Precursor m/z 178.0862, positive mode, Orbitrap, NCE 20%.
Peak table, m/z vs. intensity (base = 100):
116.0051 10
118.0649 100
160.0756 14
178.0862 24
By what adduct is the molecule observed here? [M+H]+
Write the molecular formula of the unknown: C10H11NO2
What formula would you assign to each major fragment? 160.0756 C10H10NO+; 118.0649 C8H8N+
What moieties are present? carboxylic acid, aniline nitrogen, benzene ring
Can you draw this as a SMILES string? O=C(O)CC1CNc2ccccc21
